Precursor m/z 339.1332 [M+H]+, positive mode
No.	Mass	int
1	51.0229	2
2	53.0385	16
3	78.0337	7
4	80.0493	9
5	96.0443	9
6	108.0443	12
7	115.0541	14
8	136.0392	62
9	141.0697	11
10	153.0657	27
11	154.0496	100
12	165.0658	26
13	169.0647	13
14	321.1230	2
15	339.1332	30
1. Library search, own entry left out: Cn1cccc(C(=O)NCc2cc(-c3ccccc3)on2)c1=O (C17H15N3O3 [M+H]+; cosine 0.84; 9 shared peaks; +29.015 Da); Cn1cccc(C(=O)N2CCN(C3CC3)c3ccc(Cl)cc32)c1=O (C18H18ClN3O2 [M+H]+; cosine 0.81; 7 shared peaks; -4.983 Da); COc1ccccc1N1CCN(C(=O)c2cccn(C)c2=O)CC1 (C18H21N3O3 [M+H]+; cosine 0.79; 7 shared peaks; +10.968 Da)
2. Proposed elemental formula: C19H18N2O4
3. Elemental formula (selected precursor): C19H19N2O4+
4. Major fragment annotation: 165.0658 C8H9N2O2+, 154.0496 C7H8NO3+, 153.0657 C7H9N2O2+, 136.0392 C7H6NO2+, 53.0385 C4H5+
5. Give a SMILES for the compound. C1CN(C(=O)c2cccn(C)c2=O)CCC12OC(=O)c1ccccc12
6. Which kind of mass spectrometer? Orbitrap ID-X, MSn scans merged into one pseudo-MS2
7. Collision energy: merged NCE 20/30/40/60
